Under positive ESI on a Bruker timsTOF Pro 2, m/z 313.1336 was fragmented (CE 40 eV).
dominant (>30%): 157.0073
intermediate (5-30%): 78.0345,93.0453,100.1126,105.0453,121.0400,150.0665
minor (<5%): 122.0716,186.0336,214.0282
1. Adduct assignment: [M+H]+
2. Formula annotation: C13H20N4O3S
3. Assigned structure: O=S(=O)(NCC(=O)Nc1ccccn1)N1CCCC(C)C1
